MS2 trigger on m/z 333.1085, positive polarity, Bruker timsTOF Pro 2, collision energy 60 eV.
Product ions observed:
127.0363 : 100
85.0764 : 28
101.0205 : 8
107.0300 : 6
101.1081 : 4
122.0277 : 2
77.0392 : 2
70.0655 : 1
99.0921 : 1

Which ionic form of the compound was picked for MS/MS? [M+H]+
Assigned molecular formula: C14H18F2N2O3S
Assigned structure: CC1CN(C(=O)Cc2cc(F)ccc2F)CCN1S(C)(=O)=O
